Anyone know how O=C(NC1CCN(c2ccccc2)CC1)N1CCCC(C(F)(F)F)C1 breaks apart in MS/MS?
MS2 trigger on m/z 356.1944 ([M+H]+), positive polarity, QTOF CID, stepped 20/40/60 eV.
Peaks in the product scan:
356.195	100	C18H25F3N3O+
203.118	79	C12H15N2O+
160.113	68	C11H14N+
180.063	19	C7H9F3NO+
106.066	18	C7H8N+
132.081	12	C9H10N+
117.052	11	C6H7F2+
97.045	10
158.097	7	C11H12N+
154.084	6	C6H11F3N+
104.050	6	C7H6N+
263.137	5	C12H18F3N2O+
137.058	5	C6H8F3+
118.064	5	C8H8N+
77.020	5	C3H3F2+
77.039	4
145.089	2	C10H11N+
